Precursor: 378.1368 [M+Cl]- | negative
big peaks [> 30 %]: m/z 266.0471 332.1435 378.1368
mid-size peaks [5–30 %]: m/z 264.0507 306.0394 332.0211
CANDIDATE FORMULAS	C13H27ClFN3O4 (0.0 ppm), C14H25N5O3S (-1.2 ppm), C16H26ClF4N (-4.6 ppm); 20 CHNOPSFCl formulas within 5 ppm
FORMULA	C14H25N5O3S
SMILES	Cc1c(C(C)NC(=O)NC2CCN(S(C)(=O)=O)CC2)cnn1C
INSTRUMENT	Orbitrap ID-X
COLLISION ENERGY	20% (normalized)
